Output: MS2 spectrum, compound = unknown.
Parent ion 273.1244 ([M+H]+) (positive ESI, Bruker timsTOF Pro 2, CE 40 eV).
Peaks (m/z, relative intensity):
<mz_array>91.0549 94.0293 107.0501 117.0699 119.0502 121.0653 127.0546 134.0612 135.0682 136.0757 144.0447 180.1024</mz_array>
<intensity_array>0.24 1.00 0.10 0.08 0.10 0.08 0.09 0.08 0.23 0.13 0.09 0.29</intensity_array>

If [M+H]+ is correct, the neutral compound is 273.1244 - 1.0073 = 272.1171 Da.
Formula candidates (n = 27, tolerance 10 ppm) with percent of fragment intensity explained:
C12H17FN2O4 -0.4 ppm, 93%
C15H16N2O3 +3.8 ppm, 100%
C10H17ClN6O +6.9 ppm, 93%
C9H17N6O2P +7.6 ppm, 96%
C8H13FN8O2 +9.5 ppm, 100%
Parsimony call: C15H16N2O3 (+3.8 ppm, RDBE 9) beats C8H13FN8O2, which covers the fragments equally but needs more heteroatom kinds.
The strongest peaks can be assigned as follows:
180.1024 C10H14NO2+, loss of C5H3NO
136.0757 C8H10NO+, loss of C7H7NO2
135.0682 C8H9NO+, loss of C7H8NO2
94.0293 C5H4NO+, loss of C10H13NO2
91.0549 C7H7+, loss of C8H10N2O3; benzyl/tropylium
Matched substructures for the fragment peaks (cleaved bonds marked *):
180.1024 *N1CCOC(c2cccc(O)c2)C1
94.0293 *C(=O)c1ccc[nH]1
Hit: 3-[4-(1H-pyrrole-2-carbonyl)morpholin-2-yl]phenol, C15H16N2O3, O=C(c1ccc[nH]1)N1CCOC(c2cccc(O)c2)C1
